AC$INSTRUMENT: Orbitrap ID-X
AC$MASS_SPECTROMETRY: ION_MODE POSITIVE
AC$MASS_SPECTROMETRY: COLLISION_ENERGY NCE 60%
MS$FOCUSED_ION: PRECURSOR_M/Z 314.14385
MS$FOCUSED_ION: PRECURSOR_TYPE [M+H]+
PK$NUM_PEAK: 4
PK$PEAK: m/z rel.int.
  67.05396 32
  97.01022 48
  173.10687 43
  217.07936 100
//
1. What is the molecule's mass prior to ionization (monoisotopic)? 313.1361
2. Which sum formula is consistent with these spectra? C16H19N5S
3. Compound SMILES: Cc1cc(N)n(-c2nc(C)nc3sc4c(c23)CCC(C)C4)n1
